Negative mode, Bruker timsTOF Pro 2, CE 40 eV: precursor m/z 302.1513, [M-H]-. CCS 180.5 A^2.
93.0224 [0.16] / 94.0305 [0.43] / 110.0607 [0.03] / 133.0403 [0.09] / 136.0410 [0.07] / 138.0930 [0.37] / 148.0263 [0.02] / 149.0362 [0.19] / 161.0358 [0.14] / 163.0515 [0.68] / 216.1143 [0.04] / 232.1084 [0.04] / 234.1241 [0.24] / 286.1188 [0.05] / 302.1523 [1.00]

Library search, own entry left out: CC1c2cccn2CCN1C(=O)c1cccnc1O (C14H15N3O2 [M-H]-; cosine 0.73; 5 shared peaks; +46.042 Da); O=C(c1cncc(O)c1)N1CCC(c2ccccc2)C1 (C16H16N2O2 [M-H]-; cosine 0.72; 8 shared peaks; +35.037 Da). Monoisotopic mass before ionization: 303.1583. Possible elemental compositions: C8H23ClFN7O2 (0.0 ppm), C16H21N3O3 (+0.9 ppm), C12H25F3NO2P (+3.5 ppm); 20 CHNOPSFCl formulas within 10 ppm. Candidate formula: C16H21N3O3. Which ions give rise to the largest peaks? 234.1241 C12H16N3O2-; 163.0515 C8H7N2O2-; 161.0358 C8H5N2O2-; 149.0362 C7H5N2O2-; 138.0930 C8H12NO-; 133.0403 C7H5N2O-; 94.0305 C5H4NO-; 93.0224 C5H3NO-. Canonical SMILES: CC1(C)CN(C(=O)C2CC2)CCN1C(=O)c1cncc(O)c1.
